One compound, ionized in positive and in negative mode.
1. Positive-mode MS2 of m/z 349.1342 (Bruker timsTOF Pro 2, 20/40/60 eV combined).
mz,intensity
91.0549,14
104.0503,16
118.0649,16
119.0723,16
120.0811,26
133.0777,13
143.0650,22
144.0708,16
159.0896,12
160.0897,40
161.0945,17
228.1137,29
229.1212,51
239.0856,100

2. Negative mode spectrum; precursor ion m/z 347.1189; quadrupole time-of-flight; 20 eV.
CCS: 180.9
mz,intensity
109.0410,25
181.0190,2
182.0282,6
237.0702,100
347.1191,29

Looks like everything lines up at 348.1269 from 349.1342 as [M+H]+; 348.1262 from 347.1189 as [M-H]- neutral.
1. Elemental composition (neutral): C16H20N4O3S
2. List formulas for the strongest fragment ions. from the [M+H]+ precursor, 239.0856 C11H15N2O2S+, 228.1137 C13H14N3O+, 143.0650 C6H11N2S+, 120.0811 C8H10N+, 118.0649 C8H8N+
3. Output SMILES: Cc1c(NCc2noc(C3CC3)n2)cccc1S(=O)(=O)NC1CC1
